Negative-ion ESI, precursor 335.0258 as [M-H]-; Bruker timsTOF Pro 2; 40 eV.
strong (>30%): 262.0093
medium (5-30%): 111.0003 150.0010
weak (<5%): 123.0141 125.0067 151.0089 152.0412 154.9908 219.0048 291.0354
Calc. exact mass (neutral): 336.0335. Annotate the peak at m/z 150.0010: C7H4NOS-. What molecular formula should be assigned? C15H13ClN2O3S. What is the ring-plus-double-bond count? 10. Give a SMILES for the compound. O=C(Nc1sc2c(c1C(=O)O)CCNC2)c1ccc(Cl)cc1.
